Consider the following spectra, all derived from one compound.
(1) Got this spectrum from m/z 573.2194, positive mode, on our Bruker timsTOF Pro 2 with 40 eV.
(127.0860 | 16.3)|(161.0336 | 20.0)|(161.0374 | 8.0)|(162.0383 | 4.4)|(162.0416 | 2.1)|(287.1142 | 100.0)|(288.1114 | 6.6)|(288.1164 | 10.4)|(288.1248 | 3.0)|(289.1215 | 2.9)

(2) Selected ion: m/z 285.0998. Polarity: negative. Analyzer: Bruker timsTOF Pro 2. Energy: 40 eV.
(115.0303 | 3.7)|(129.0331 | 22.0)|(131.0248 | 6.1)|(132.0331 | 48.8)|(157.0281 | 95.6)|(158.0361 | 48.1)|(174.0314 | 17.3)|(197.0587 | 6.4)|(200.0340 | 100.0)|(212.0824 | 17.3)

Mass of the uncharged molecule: 286.1061 from 573.2194 as [2M+H]+; 286.1071 from 285.0998 as [M-H]-.
FORMULA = C14H14N4O3
FRAGMENTS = from the [2M+H]+ precursor, 287.1142 C14H15N4O3+, 127.0860 C6H11N2O+
SMILES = O=c1[nH]c2cccc(-c3nc(C4CCCOC4)no3)c2[nH]1
